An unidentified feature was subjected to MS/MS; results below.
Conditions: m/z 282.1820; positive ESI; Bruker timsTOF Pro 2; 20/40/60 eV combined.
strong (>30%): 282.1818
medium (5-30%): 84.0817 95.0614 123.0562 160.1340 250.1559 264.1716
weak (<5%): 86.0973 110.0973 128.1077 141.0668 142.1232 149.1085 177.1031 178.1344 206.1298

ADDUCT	[M+H]+
FRAGMENTS	264.1716 C14H22N3O2+; 250.1559 C13H20N3O2+; 160.1340 C8H18NO2+; 123.0562 C6H7N2O+; 95.0614 C5H7N2+; 84.0817 C5H10N+
NEUTRAL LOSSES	H2O (water) to 264.1716; CH4O (methanol) to 250.1559
FORMULA	C14H23N3O3
GROUPS	amide, methoxy, morpholine, pyrazole
SMILES	COCC1CN(C(=O)Cc2ccnn2C)CC(C)(C)O1
